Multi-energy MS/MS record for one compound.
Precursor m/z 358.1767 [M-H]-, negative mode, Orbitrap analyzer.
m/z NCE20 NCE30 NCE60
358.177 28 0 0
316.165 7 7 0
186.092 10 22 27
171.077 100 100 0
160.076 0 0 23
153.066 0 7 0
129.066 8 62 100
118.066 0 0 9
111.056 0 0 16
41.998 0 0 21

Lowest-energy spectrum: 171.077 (C7H11N2O3-) on top. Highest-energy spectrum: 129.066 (C5H9N2O2-) on top.
What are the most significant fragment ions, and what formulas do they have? 186.092 C12H12NO-; 171.077 C7H11N2O3-; 160.076 C10H10NO-; 129.066 C5H9N2O2-; 111.056 C5H7N2O-; 41.998 CNO-. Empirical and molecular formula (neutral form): C19H25N3O4. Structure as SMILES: CC(=O)N1CC(O)CC1C(=O)NC(C)c1ccc(NC(=O)C2CC2)cc1.
